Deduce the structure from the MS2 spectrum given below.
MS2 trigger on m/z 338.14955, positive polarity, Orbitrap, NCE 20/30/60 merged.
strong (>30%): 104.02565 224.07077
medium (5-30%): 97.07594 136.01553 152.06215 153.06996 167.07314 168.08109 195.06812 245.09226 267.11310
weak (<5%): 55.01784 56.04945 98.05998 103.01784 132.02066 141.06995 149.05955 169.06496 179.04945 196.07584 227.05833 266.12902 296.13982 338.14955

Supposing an [M+H]+ ion, M works out to 338.14955 - 1.0073 = 337.1423 Da.
Within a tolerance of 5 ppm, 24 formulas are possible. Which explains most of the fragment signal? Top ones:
C9H17F2N9O3 +0.1 ppm, 92%
C19H19N3O3 -1.1 ppm, 100%
C10H21FN7O3P -1.4 ppm, 99%
C13H20N7O2P +2.0 ppm, 93%
C12H16FN9O2 +3.5 ppm, 94%
Taking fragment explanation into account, C19H19N3O3 ranks highest (-1.1 ppm; RDBE 12).
Taking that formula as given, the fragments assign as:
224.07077 C14H10NO2+, loss of C5H10N2O
195.06812 C13H9NO+, loss of C6H11N2O2
167.07314 C12H9N+, loss of C7H11N2O3
104.02565 C7H4O+, loss of C12H16N3O2
97.07594 C5H9N2+, loss of C14H11NO3
Formula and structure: C19H19N3O3; C1CNC(=O)CCN1C(=O)c1ccc(C(=O)Nc2ccccc2)cc1
